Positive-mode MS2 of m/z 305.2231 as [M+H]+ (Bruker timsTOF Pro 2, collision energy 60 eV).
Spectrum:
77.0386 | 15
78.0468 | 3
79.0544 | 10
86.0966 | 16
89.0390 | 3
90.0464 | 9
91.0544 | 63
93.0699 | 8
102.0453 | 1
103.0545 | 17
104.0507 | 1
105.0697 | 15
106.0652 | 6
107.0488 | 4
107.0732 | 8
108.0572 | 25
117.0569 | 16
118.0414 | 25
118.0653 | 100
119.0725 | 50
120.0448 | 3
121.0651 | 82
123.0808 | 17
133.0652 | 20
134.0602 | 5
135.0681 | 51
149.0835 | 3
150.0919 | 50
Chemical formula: C18H28N2O2. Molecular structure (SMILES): COc1ccc(C(CNC(=O)C(C)C)N2CCCCC2)cc1.
